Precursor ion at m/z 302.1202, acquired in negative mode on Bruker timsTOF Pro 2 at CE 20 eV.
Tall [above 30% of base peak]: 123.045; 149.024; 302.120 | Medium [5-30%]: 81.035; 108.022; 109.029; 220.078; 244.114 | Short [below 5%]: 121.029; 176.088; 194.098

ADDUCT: [M-H]-
NEUTRAL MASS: 303.1271
PRECURSOR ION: C17H17FNO3-
FRAGMENTS: 149.024 C8H5O3-, 123.045 C7H7O2-, 109.029 C6H5O2-, 108.022 C6H4O2-, 81.035 C5H5O-
FORMULA: C17H18FNO3
RDBE: 9
GROUPS: amide, phenol, benzene ring, aryl fluoride
SMILES: O=C(COc1ccccc1O)NCCCc1cccc(F)c1
NAME: N-[3-(3-fluorophenyl)propyl]-2-(2-hydroxyphenoxy)acetamide
